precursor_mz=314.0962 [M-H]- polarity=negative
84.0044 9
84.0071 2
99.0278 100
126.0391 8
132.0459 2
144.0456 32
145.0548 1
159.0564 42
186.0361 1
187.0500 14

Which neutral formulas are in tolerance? C16H17N3O2S (-2.1 ppm), C17H18NO3P (+3.3 ppm), C16H14F5N (-3.7 ppm), C10H23Cl2N5S (-5.2 ppm), C11H12F3N7O (-6.6 ppm); 48 CHNOPSFCl formulas within 10 ppm
Identify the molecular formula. C16H17N3O2S
Mass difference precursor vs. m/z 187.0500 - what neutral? C6H9NS
Name: N-(2-oxo-1,2,3,4-tetrahydroquinolin-3-yl)-4-(propan-2-yl)-1,3-thiazole-5-carboxamide
SMILES: CC(C)c1ncsc1C(=O)NC1Cc2ccccc2NC1=O
MS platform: Bruker timsTOF Pro 2
CE: 40 eV
Collision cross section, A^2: 177.9
